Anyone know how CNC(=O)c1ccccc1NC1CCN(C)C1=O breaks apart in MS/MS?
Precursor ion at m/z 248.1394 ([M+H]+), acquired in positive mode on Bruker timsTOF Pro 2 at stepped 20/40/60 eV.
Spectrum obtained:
77.0394: 17 [C6H5+]
91.0548: 4
96.0450: 100 [C5H6NO+]
103.0548: 8 [C8H7+]
117.0575: 3 [C8H7N+]
118.0657: 9 [C8H8N+]
130.0657: 45 [C9H8N+]
146.0608: 16 [C9H8NO+]
154.0656: 2
158.0608: 6 [C10H8NO+]
171.0924: 5 [C11H11N2+]
189.1026: 81 [C11H13N2O+]
191.1184: 3 [C11H15N2O+]
199.0872: 21 [C12H11N2O+]
217.0977: 85 [C12H13N2O2+]
248.1403: 4 [C13H18N3O2+]
